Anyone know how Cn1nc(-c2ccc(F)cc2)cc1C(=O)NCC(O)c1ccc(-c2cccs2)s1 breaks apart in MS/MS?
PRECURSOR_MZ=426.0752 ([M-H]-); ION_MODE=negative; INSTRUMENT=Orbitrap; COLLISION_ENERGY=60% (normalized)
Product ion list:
s, over 30%:
84.008, 164.983
m, 5 to 30%:
41.998, 54.034, 56.980, 120.025, 175.067
